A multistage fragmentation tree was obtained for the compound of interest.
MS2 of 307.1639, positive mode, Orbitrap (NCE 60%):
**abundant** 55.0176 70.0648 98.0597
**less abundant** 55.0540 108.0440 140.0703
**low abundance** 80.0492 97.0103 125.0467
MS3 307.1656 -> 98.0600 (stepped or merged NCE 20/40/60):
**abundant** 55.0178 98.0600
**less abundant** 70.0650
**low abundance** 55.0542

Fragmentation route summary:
C16H23N2O4+ -(C11H15NO3)-> C5H8NO+
{"adduct": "[M+H]+", "formula": "C16H22N2O4", "smiles": "COc1cc(NC(=O)C2CCCC(=O)N2)ccc1OC(C)C"}
